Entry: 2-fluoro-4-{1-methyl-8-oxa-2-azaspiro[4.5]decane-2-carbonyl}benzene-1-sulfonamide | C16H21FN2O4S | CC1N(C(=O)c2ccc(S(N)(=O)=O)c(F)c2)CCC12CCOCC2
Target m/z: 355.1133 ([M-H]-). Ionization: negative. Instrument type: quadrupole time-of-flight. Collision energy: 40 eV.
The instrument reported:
ABUNDANT (above 30% of base peak): [291.1520]
LESS ABUNDANT (5-30%): [77.9663, 110.0410, 335.1080, 355.1144]
LOW ABUNDANCE (below 5%): [137.0274, 271.1454]
CCS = 190.4
